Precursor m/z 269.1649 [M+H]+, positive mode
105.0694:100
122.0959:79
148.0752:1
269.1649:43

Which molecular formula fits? C17H20N2O. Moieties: urea; benzene ring. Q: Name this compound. 1,3-Diphenethylurea. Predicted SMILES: O=C(NCCc1ccccc1)NCCc1ccccc1. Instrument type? Orbitrap ID-X. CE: NCE 20%.
